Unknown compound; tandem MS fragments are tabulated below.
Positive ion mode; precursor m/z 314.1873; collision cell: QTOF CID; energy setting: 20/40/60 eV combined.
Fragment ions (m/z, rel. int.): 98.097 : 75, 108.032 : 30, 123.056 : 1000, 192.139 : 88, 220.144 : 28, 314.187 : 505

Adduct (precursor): [M+H]+. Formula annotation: C18H23N3O2. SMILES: CCc1cc(C(=O)N2CCC(COc3ccccc3)CC2)[nH]n1.
